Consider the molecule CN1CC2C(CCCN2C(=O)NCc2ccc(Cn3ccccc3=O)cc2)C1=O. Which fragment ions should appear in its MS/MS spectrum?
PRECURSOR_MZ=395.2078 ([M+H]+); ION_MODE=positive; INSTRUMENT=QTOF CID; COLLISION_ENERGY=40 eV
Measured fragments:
96.081 | 76
99.056 | 31
105.071 | 43
111.056 | 40
118.065 | 26
120.081 | 101
124.076 | 262
126.092 | 36
138.092 | 70
146.060 | 245
153.103 | 686
155.118 | 883
181.098 | 999
198.092 | 115
300.171 | 54
Ion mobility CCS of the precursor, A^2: 182.3
